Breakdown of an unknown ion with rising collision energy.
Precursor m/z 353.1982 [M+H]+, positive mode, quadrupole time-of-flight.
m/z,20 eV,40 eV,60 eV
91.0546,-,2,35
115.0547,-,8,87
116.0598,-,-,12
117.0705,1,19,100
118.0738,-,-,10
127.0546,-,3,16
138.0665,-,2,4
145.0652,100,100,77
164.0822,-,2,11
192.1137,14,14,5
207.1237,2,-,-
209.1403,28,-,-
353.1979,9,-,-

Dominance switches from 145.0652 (C10H9O+) to 117.0705 (C9H9+) across the collision energy range.
Determine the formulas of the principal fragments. 209.1403 C10H17N4O+, 192.1137 C10H14N3O+, 164.0822 C8H10N3O+, 145.0652 C10H9O+, 127.0546 C10H7+, 117.0705 C9H9+, 115.0547 C9H7+, 91.0546 C7H7+
Formula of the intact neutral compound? C20H24N4O2
Any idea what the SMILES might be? CC(NC1CCCN(c2nccn(C)c2=O)C1)c1cc2ccccc2o1
Name: 3-(3-{[1-(1-benzofuran-2-yl)ethyl]amino}piperidin-1-yl)-1-methyl-1,2-dihydropyrazin-2-one
